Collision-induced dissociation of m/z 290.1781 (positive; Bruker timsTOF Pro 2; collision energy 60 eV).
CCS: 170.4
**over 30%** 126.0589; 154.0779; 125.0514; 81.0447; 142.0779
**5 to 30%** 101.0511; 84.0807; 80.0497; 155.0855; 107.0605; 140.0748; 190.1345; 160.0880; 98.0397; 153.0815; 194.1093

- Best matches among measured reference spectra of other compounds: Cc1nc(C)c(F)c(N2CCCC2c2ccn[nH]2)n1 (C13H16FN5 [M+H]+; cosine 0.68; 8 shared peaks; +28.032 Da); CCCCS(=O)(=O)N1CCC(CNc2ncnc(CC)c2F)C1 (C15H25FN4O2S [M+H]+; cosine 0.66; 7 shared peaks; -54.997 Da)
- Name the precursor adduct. [M+H]+
- Neutral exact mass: 289.1703
- Formula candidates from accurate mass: C14H27NO3S (-1.2 ppm), C15H20FN5 (+1.9 ppm), C14H24FNO4 (+6.5 ppm), C12H24FN5S (-9.8 ppm); 8 CHNOPSFCl formulas within 10 ppm
- What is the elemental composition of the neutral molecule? C15H20FN5
- Which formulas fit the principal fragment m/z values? 154.0779 C7H9FN3+; 142.0779 C6H9FN3+; 126.0589 C6H7FN2+; 125.0514 C6H6FN2+; 81.0447 C4H5N2+
- Elucidated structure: Cc1nc(C)c(F)c(N2CCC(Cc3ccn[nH]3)CC2)n1
